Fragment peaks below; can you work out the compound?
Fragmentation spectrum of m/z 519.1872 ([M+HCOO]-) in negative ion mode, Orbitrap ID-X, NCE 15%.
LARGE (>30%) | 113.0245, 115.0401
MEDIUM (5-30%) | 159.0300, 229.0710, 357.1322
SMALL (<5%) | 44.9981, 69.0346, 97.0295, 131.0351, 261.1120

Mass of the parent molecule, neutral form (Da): 474.1890. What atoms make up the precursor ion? C26H31O11-. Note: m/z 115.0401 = C5H7O3-. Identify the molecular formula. C25H30O9. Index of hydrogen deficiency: 11. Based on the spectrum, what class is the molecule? Terpene lactones. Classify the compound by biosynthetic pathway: Terpenoids / Sesquiterpenoids / Guaiane sesquiterpenoids. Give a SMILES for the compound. C1(C)C(=O)CC2C(=C)CC(OC(=O)C(=CCO)COC(=O)C(C)=CCO)C3C(=C)C(=O)OC3C12.
